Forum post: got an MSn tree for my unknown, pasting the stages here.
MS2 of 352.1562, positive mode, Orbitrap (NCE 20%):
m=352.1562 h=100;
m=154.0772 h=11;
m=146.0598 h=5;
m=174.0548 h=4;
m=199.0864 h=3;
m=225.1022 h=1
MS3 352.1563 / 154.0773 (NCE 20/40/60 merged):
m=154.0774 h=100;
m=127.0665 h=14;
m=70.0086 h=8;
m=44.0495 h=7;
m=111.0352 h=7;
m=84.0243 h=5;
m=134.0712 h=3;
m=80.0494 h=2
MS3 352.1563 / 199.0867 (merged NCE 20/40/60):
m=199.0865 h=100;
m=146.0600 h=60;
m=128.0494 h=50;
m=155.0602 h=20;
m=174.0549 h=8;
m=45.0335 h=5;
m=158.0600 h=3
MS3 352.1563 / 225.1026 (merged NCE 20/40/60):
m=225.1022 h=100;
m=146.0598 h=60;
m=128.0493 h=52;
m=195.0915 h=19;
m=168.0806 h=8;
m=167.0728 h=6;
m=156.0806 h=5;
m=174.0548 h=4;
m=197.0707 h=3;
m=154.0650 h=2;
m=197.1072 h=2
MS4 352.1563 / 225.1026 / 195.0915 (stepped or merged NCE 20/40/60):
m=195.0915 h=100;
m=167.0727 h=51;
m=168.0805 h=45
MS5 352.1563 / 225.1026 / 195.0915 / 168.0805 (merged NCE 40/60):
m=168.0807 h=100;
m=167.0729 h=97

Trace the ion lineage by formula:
C19H19FN5O+, minus C12H10N2O gives C7H9FN3+
C19H19FN5O+, minus C7H8FN3 gives C12H11N2O+
C19H19FN5O+, minus C5H6FN3 gives C14H13N2O+, minus CH2O gives C13H11N2+, minus CHN gives C12H10N+
{"adduct": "[M+H]+", "formula": "C19H18FN5O", "smiles": "Cc1ncnc(N2CCN(C(=O)c3nccc4ccccc34)CC2)c1F"}
